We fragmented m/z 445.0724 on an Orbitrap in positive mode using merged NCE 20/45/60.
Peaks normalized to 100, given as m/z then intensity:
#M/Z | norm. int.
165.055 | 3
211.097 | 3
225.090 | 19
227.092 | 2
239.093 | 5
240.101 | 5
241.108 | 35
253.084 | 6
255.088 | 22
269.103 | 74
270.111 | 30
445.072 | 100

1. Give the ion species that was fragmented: [M+H]+
2. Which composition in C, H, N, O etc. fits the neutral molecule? C20H17ClN4O4S
3. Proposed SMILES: c1c(-c2ccc(OC)c(NS(=O)(=O)c3ccccc3Cl)c2)nc2ccc(OC)nn12
